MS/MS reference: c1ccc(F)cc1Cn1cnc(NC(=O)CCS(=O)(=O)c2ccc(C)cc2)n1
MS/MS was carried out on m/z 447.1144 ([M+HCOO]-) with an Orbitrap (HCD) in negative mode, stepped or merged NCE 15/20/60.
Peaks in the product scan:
mz,intensity,formula
44.9977,168,
63.9620,404,O2S-
91.0548,178,C7H7-
107.0498,50,
109.0151,25,C3HN4O-
137.0462,26,C5H5N4O-
155.0167,873,C7H7O2S-
401.1087,999,C19H18FN4O3S-
